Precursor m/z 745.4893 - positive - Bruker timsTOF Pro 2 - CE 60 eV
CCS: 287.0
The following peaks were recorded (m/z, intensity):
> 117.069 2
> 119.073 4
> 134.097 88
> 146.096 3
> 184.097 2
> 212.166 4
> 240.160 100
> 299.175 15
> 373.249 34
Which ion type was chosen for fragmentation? [2M+H]+. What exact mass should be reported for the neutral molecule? 372.2413. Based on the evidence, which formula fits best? C22H32N2O3. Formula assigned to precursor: C44H65N4O6+. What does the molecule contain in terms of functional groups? amide, lactam, benzene ring, piperidine. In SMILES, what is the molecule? CCc1ccccc1N1CC(C(=O)N2CCC(OCC(C)C)CC2)CC1=O.
